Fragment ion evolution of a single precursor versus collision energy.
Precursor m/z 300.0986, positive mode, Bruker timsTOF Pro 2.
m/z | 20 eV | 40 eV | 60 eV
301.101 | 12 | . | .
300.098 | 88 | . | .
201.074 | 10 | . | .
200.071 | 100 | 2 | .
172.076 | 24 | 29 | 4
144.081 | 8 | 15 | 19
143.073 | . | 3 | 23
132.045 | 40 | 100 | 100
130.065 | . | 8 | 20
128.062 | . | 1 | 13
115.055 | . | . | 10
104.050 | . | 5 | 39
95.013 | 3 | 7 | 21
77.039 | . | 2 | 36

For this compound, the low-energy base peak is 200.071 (C12H10NO2+) and the high-energy base peak is 132.045 (C8H6NO+).
State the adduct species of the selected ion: [M+H]+
Major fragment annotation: 200.071 C12H10NO2+, 172.076 C11H10NO+, 144.081 C10H10N+, 143.073 C10H9N+, 132.045 C8H6NO+, 130.065 C9H8N+, 104.050 C7H6N+, 95.013 C5H3O2+
What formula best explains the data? C15H13N3O4
SMILES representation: O=C(Nc1cccc(CN2C(=O)CNC2=O)c1)c1ccco1
